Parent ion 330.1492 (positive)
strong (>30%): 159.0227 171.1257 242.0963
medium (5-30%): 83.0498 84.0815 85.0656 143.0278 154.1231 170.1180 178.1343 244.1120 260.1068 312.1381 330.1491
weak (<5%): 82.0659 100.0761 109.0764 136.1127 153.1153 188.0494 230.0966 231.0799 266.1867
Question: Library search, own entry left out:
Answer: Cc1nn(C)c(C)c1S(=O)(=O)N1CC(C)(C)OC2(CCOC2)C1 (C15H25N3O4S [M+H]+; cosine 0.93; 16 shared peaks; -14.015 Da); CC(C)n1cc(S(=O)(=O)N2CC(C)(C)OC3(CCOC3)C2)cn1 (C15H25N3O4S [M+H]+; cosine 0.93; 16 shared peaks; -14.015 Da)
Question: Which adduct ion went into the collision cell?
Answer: [M+H]+
Question: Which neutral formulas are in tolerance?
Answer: C14H23N3O4S (+3.0 ppm), C12H25F2N3OS2 (+3.7 ppm), C9H24ClN7O2S (+5.6 ppm), C15H24FN3S2 (+7.2 ppm), C13H22F3NO5 (-9.4 ppm); 48 CHNOPSFCl formulas within 10 ppm
Question: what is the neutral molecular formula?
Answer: C14H23N3O4S
Question: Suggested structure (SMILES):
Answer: Cc1c(S(=O)(=O)N2CC(C)(C)OC3(CCOC3)C2)cnn1C
Question: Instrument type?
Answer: Bruker timsTOF Pro 2
Question: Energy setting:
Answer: 20 eV
Question: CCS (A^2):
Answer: 177.6
